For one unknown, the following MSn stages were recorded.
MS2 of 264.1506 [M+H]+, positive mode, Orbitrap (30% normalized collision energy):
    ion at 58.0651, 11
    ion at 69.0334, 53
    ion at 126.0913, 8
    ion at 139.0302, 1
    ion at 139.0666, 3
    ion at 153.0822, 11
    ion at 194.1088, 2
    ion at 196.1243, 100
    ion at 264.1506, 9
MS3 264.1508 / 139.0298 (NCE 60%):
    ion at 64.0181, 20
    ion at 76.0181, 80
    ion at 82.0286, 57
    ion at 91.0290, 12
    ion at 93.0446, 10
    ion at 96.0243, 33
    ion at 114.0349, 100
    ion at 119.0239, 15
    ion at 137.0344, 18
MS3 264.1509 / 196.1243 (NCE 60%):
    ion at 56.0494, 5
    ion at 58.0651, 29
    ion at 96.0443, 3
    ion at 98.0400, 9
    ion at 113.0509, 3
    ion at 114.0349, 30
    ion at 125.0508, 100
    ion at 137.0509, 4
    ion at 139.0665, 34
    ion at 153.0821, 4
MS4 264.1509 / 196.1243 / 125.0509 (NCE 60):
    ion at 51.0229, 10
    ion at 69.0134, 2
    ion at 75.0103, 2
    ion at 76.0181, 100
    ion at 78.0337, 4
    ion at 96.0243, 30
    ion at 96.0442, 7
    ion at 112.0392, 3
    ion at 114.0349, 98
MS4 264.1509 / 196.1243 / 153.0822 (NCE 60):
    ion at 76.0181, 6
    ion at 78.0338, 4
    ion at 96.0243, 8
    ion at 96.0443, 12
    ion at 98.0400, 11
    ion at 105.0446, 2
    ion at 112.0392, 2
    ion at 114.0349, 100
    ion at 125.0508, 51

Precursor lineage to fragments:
C14H19FN3O+, minus C4H4O gives C10H15FN3+, minus C4H9N gives C6H6FN2+
C14H19FN3O+, minus C4H4O gives C10H15FN3+, minus C2H5N gives C8H10FN2+
formula	C14H18FN3O
smiles	c1(F)cccc(N2CCCN(C(=O)C3CC3)CC2)n1
